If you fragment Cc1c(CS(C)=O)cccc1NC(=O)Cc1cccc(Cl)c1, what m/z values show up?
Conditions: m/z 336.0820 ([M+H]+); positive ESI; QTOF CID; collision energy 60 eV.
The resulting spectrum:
125.0156 100
120.0810 84
103.0544 45
77.0385 25
93.0573 16
118.0658 14
91.0541 13
119.0728 12
89.0385 12
94.0649 12
93.0698 10
92.0495 4
98.9996 4
106.0646 3
79.0546 3
